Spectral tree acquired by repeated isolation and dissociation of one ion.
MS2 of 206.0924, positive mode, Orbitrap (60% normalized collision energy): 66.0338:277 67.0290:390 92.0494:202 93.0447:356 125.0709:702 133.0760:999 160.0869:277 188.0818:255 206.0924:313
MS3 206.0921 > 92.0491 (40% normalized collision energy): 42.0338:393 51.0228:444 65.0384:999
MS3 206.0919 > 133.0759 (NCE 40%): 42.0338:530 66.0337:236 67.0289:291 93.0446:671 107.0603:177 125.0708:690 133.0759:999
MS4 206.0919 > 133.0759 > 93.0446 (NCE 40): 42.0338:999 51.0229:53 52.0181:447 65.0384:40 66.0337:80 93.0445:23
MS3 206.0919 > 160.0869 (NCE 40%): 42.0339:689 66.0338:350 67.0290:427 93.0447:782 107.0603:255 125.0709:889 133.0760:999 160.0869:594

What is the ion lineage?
C10H12N3O2+ -(CH2O2)-> C9H10N3+
Adduct	[M+H]+
Formula	C10H11N3O2
Smiles	Cc1cc(C)n2nc(C)c(C(=O)O)c2n1
